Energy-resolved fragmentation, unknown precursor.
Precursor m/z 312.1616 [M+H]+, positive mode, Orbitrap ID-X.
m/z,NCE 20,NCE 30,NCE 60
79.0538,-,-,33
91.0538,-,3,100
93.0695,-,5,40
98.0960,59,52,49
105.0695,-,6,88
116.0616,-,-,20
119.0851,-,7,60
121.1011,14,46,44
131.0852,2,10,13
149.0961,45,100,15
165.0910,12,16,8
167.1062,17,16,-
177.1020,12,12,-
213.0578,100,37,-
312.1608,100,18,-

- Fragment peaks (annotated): 213.0578 C10H13O3S+, 149.0961 C10H13O+, 131.0852 C10H11+, 121.1011 C9H13+, 119.0851 C9H11+, 116.0616 C9H8+, 105.0695 C8H9+, 98.0960 C6H12N+
- Formula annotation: C16H25NO3S
- Structure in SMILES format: COc1c(C)cc(S(=O)(=O)N2CCCCCC2)c(C)c1C
